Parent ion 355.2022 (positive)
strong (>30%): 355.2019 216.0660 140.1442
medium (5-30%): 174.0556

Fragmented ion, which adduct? [M+H]+. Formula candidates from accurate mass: C21H26N2O3 (+1.6 ppm), C18H30ClF3O (+3.4 ppm), C16H26F4N2O2 (+5.3 ppm), C19H23FN6 (-5.4 ppm), C16H24F2N6O (-8.6 ppm); 46 CHNOPSFCl formulas within 10 ppm. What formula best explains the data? C21H26N2O3. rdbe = 10. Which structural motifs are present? amide, imide, benzene ring, piperidine. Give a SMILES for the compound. Cc1ccc2c(c1)C(=O)N(CCC(=O)N1CCCC3CCCCC31)C2=O. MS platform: Bruker timsTOF Pro 2. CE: 20 eV. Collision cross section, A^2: 189.7.
